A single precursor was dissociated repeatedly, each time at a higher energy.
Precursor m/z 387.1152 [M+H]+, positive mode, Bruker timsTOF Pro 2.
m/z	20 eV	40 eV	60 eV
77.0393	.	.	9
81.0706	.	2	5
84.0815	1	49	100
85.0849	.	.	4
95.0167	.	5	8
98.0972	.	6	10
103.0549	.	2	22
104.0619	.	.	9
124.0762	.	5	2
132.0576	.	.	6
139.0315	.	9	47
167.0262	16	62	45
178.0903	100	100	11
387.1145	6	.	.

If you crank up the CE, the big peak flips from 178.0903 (C7H16NO2S+) to 84.0815 (C5H10N+).
fragments	178.0903 C7H16NO2S+, 167.0262 C9H8ClO+, 139.0315 C8H8Cl+, 103.0549 C8H7+, 98.0972 C6H12N+, 84.0815 C5H10N+
formula	C17H23ClN2O4S
smiles	c1(CNC(=O)N2CCCCC2CS(C)(=O)=O)cc(Cl)cc2c1OCC2
